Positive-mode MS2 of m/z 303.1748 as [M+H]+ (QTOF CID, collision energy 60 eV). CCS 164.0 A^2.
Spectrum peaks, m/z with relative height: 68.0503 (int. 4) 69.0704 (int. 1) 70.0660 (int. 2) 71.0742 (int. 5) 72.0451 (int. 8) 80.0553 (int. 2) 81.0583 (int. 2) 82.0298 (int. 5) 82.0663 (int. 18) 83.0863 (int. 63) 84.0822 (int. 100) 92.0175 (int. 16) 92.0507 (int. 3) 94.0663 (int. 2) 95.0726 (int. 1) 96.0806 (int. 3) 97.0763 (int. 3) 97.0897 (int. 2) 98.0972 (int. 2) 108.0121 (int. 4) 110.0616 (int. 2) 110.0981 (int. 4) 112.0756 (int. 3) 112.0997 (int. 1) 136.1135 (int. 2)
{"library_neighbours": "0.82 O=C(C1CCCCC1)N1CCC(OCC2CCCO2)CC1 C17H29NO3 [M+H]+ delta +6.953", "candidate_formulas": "C14H24ClFN4 (+0.6 ppm), C14H26N2O3S (+3.7 ppm), C17H22F4 (+5.8 ppm), C16H27ClO3 (+8.8 ppm), C13H25F3O4 (-9.8 ppm); 21 CHNOPSFCl formulas within 10 ppm", "formula": "C14H26N2O3S", "diagnostic_ions": "84.0822 = tetrahydropyridinium (piperidine type)", "groups": "amide; sulfonamide; piperidine", "smiles": "C=C(C)C(C)(C)C(=O)N1CCCC(S(=O)(=O)N(C)C)C1"}
